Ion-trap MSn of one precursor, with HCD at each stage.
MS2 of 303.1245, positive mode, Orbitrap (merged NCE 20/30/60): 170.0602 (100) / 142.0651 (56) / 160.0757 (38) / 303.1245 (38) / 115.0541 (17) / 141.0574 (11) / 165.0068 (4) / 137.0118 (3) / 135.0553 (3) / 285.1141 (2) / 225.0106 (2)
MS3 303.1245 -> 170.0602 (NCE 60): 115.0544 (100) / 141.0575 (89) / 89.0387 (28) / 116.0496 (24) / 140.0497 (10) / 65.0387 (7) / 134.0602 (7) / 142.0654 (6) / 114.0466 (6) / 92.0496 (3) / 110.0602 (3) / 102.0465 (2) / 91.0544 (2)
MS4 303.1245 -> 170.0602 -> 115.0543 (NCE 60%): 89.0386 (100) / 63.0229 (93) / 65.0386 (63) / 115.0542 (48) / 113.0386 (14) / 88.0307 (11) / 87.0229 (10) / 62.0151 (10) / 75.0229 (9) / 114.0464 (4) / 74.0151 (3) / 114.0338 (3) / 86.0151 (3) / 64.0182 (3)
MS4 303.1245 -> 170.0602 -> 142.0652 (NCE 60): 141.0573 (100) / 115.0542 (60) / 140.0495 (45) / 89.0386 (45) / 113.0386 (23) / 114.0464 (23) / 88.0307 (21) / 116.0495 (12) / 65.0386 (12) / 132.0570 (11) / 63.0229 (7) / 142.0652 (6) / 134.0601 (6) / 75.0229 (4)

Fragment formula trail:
C18H15N4O+ -(C7H7N3)-> C11H8NO+ -(C2HNO)-> C9H7+
C18H15N4O+ -(C7H7N3)-> C11H8NO+ -(CO)-> C10H8N+
Q: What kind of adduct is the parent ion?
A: [M+H]+
Q: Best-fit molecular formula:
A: C18H14N4O
Q: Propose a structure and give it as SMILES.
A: c12ccccc1nc(NC(=O)c1cccc(-n3cccc3)c1)[nH]2
Q: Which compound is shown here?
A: MKI-1
